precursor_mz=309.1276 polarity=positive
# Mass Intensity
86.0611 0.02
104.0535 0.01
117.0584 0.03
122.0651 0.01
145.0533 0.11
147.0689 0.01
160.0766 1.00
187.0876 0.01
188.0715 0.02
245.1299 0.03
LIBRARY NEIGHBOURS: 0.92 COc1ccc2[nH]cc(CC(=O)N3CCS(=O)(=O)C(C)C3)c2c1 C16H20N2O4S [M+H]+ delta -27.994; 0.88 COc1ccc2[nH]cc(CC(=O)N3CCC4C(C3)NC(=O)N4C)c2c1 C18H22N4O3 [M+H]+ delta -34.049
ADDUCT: [M+H]+
CANDIDATE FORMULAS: C13H14F2N6O (+2.0 ppm), C15H20N2O3S (+2.8 ppm), C11H19F2N4O2P (-3.4 ppm), C13H17FN6S (-5.3 ppm), C8H20F3N4O3P (-7.1 ppm); 41 CHNOPSFCl formulas within 10 ppm
FORMULA: C15H20N2O3S
FRAGMENTS: 160.0766 C10H10NO+; 145.0533 C9H7NO+; 117.0584 C8H7N+
RDBE: 7
SMILES: COc1ccc2[nH]cc(CC(=O)NC(C)CS(C)=O)c2c1
INSTRUMENT: Bruker timsTOF Pro 2
COLLISION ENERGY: 40 eV
CCS: 168.8
